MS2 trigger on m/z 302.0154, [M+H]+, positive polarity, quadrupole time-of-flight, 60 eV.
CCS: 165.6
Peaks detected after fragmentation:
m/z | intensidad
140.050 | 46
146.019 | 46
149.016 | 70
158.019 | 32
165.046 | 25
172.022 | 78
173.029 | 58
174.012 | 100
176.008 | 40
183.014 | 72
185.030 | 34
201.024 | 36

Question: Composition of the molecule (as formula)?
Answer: C14H8ClN3OS
Question: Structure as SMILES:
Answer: N#CCn1cnc2scc(-c3ccc(Cl)cc3)c2c1=O
Question: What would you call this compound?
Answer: 2-[5-(4-chlorophenyl)-4-oxo-3H,4H-thieno[2,3-d]pyrimidin-3-yl]acetonitrile
